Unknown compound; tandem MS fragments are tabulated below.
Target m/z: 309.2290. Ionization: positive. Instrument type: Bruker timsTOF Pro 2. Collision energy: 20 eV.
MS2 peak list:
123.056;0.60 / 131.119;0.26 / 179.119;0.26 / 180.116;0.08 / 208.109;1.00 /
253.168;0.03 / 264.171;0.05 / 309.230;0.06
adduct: [M+H]+
formula: C16H28N4O2
smiles: CCNC(=O)CN(CC)C(=O)c1c(C)nn(C(C)(C)C)c1C
